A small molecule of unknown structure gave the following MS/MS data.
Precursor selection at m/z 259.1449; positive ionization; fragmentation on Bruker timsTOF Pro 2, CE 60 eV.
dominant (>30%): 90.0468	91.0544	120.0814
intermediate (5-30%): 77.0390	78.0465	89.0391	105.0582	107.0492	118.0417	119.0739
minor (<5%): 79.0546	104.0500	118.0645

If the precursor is [M+H-H2O]+, then M = 259.1449 + 17.0033 = 276.1482 Da.
A 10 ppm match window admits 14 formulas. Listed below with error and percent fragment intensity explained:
C8H20N8OS +0.4 ppm, 98%
C15H20N2O3 +2.9 ppm, 100%
C10H21ClN6O +6.0 ppm, 90%
C9H21N6O2P +6.6 ppm, 100%
C8H17FN8O2 +8.5 ppm, 100%
Rather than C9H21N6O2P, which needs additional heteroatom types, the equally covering C15H20N2O3 is selected (+2.9 ppm, RDBE 7).
Going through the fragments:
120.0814 C8H10N+, loss of C7H9NO2
91.0544 C7H7+, loss of C8H12N2O2; benzyl/tropylium
90.0468 C7H6+, loss of C8H13N2O2
89.0391 C7H5+, loss of C8H14N2O2
77.0390 C6H5+, loss of C9H14N2O2; phenyl
Compound: 4-{[(3-hydroxy-3-methylcyclobutyl)formamido]methyl}-N-methylbenzamide. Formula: C15H20N2O3. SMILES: CNC(=O)c1ccc(CNC(=O)C2CC(C)(O)C2)cc1.
